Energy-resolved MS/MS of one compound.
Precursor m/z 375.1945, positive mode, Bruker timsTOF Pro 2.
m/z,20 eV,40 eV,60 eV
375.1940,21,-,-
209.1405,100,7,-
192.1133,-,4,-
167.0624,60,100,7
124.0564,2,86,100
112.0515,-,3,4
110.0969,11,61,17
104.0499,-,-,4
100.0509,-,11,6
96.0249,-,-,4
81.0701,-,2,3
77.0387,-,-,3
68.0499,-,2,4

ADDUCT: [M+H]+
FRAGMENTS: 167.0624 C8H8FN2O+; 124.0564 C7H7FN+; 110.0969 C7H12N+; 100.0509 C3H6N3O+
FORMULA: C18H23FN6O2
SMILES: Cn1c(C2C(C3CC3)CCN2C(=O)NCCc2ncccc2F)n[nH]c1=O
